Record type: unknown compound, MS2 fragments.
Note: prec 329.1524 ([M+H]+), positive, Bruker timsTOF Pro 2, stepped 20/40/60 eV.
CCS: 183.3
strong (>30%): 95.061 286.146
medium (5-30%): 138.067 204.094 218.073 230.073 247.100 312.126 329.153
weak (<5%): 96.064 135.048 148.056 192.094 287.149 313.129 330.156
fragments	312.126 C16H15FN5O+; 218.073 C11H9FN3O+; 95.061 C5H7N2+
neutral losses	H3N (ammonia) to 312.126
formula	C16H17FN6O
groups	urea, benzene ring, pyrazole, aryl fluoride
smiles	Cc1cc(NC(=O)NCc2ccnn2C)nn1-c1cccc(F)c1
